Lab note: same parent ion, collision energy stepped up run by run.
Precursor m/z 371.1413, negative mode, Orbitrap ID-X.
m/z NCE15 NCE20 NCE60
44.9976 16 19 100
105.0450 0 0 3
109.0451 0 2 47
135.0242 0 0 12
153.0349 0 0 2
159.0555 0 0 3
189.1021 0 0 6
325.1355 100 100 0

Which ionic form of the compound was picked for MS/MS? [M+HCOO]-
Neutral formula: C19H19FN2O2
What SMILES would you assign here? O=C(Cc1ccc(F)cc1)Nc1ccc(N2CCCCC2=O)cc1
